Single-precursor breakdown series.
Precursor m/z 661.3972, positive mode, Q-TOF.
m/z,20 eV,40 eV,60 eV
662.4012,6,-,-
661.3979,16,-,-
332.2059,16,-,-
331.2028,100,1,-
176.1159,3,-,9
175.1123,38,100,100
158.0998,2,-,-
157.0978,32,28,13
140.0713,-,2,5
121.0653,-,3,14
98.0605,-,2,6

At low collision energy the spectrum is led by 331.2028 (C19H27N2O3+); at high energy, 175.1123 (C12H15O+) takes over.
Which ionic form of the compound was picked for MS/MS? [2M+H]+. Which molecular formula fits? C19H26N2O3. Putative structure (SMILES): COc1ccc(C2(NC(=O)CC3CCCC(=O)N3)CCCC2)cc1.
